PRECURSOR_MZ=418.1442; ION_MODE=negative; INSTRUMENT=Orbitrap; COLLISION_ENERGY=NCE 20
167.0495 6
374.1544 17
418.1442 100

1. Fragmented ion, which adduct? [M-H]-
2. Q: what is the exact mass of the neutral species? 419.1533
3. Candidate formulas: C23H22ClN5O (+0.4 ppm), C22H27Cl2N3O (-3.9 ppm), C25H22FNO4 (-4.3 ppm); 74 CHNOPSFCl formulas within 5 ppm
4. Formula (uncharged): C25H22FNO4
5. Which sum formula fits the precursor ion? C25H21FNO4-
6. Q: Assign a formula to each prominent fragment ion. 374.1544 C24H21FNO2-, 167.0495 C12H7O-
7. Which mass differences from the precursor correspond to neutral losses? CO2 (carbon dioxide) to 374.1544
8. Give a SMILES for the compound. O=C(O)c1ccc(CN(CC2CC2)C(=O)c2ccc(Oc3ccccc3F)cc2)cc1
